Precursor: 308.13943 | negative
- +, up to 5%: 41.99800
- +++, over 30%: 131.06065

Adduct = [M-H]-
Candidate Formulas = C13H20ClN7 (-0.5 ppm), C15H23ClF3N (-1.3 ppm), C18H19N3O2 (-3.3 ppm), C10H21ClFN7O (-4.2 ppm); 14 CHNOPSFCl formulas within 5 ppm
Formula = C18H19N3O2
Groups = methoxy, urea, benzene ring, indole
Smiles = COc1cccc(CCNC(=O)Nc2c[nH]c3ccccc23)c1
Instrument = Orbitrap ID-X
Collision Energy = NCE 45
